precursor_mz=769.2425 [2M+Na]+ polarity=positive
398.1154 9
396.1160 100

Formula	C19H20FN3O2S
Instrument	Bruker timsTOF Pro 2
Collision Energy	stepped 20/40/60 eV
Ccs	260.0
